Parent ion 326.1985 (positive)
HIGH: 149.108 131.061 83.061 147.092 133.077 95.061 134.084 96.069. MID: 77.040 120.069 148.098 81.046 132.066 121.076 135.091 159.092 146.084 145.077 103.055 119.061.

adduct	[M+H]+
formula	C18H23N5O
precursor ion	C18H24N5O+
smiles	Cn1ccnc1C(NCc1ccc2cn[nH]c2c1)C1CCOCC1
instrument	Bruker timsTOF Pro 2
collision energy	60 eV
ccs	176.6
